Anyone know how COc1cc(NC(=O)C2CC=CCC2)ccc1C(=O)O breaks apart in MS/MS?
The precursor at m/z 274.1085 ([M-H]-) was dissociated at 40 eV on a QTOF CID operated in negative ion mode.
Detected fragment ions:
LARGE at m/z 107.038 [C6H5NO-]; 134.025 [C7H4NO2-]; 178.015 [C8H4NO4-].
MEDIUM at m/z 122.061 [C7H8NO-]; 151.027 [C7H5NO3-].
SMALL at m/z 91.019 [C6H3O-]; 160.040 [C9H6NO2-]; 166.051 [C8H8NO3-].
